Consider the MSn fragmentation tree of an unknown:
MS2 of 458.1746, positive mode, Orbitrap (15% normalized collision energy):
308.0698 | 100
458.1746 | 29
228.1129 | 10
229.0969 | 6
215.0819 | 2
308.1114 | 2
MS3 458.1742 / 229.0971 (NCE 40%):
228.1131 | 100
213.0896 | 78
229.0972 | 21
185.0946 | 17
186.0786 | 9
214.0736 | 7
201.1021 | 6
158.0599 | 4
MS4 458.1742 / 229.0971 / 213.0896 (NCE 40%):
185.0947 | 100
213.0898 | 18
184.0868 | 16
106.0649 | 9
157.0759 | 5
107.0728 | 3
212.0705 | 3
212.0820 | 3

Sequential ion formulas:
C23H28N3O5S+, minus C10H15NO3S gives C13H13N2O2+
- Adduct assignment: [M+H]+
- What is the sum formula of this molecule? C23H27N3O5S
- Assigned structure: COc1ccc(-c2ccc(=O)n(CCNS(=O)(=O)c3cc(C)c(OC)c(C)c3C)n2)cc1
